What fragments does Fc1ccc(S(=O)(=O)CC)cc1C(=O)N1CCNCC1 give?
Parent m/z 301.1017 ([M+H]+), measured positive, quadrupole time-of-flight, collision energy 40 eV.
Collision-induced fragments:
94.022|5 [C6H3F+]
122.017|46 [C7H3FO+]
165.059|9
186.987|98 [C7H4FO3S+]
191.075|3
215.018|100 [C9H8FO3S+]
230.029|6 [C9H9FNO3S+]
258.061|5 [C11H13FNO3S+]
